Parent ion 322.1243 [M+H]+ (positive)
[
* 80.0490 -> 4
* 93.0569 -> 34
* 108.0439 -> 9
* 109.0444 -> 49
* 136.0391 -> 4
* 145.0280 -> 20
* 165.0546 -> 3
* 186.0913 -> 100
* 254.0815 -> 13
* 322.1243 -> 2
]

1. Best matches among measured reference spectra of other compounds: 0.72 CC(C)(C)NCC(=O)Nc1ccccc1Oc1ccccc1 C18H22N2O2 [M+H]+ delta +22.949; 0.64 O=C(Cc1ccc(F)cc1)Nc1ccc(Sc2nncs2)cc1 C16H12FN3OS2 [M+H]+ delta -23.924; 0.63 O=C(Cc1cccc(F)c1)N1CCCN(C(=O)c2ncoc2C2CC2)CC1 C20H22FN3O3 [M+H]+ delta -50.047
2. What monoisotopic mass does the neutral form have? 321.1165
3. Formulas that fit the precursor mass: C20H16FNO2 (+1.6 ppm), C12H17F6NO2 (+2.1 ppm), C10H22F3N3OS2 (+4.3 ppm), C10H23ClF2N3O2P (-4.4 ppm), C12H15N7O4 (-4.8 ppm); 26 CHNOPSFCl formulas within 5 ppm
4. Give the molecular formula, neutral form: C20H16FNO2
5. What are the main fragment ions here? 186.0913 C12H12NO+, 136.0391 C7H6NO2+, 109.0444 C7H6F+, 108.0439 C6H6NO+, 93.0569 C6H7N+, 80.0490 C5H6N+
6. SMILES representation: c1(CC(=O)Nc2ccccc2Oc2ccccc2)cccc(F)c1
7. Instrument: Orbitrap ID-X
8. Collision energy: NCE 20/30/60 merged
